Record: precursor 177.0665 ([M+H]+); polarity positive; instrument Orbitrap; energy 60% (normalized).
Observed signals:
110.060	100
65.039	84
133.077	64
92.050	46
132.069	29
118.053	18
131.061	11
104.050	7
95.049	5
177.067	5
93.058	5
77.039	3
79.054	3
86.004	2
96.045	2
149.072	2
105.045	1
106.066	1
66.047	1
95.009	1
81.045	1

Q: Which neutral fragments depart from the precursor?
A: CO2 (carbon dioxide) to 133.077, CH2O2 (formic acid (or H2O + CO)) to 131.061
Q: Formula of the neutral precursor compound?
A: C9H8N2O2
Q: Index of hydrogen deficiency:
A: 7
Q: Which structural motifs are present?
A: carboxylic acid; pyridine; imidazole
Q: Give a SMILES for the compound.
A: Cc1ccn2c(C(=O)O)cnc2c1
Q: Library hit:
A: 7-methylimidazo[1,2-a]pyridine-3-carboxylic acid
